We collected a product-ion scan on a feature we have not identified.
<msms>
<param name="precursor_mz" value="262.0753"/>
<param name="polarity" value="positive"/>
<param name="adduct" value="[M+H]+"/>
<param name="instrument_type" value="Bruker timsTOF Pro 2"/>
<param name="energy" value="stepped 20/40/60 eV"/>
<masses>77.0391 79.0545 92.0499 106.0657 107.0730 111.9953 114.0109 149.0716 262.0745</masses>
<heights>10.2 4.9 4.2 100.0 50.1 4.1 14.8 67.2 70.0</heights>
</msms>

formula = C13H12ClN3O
name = 4-chloro-N-[(6-methylpyridin-3-yl)methyl]pyridine-2-carboxamide
smiles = Cc1ccc(CNC(=O)c2cc(Cl)ccn2)cn1
